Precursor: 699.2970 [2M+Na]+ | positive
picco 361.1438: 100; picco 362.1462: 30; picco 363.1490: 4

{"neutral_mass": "338.1543", "formula": "C19H19FN4O", "instrument": "Bruker timsTOF Pro 2", "collision_energy": "60 eV", "ccs": "250.1"}
